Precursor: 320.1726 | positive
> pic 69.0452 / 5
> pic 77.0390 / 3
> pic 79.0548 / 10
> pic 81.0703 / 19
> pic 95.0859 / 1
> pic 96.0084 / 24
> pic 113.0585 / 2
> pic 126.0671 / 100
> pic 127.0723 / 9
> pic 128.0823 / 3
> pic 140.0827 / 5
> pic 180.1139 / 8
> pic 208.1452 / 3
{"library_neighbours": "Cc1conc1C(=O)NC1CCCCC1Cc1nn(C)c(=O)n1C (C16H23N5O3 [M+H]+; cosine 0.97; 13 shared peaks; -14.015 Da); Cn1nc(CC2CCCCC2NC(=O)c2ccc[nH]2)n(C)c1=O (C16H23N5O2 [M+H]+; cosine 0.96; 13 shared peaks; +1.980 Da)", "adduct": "[M+H]+", "formula": "C15H21N5O3", "groups": "amide", "smiles": "Cn1nc(CC2CCCCC2NC(=O)c2cocn2)n(C)c1=O", "instrument": "Bruker timsTOF Pro 2", "collision_energy": "60 eV", "ccs": "174.9"}
